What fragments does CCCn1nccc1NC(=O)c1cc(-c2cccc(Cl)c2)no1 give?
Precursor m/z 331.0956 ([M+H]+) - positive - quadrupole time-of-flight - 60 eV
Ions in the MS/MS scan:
82.0403 30 C3H4N3+
110.0351 100 C4H4N3O+
110.9999 97 C6H4Cl+
123.0000 29
150.0107 64 C8H5ClN+
178.0054 22 C9H5ClNO+
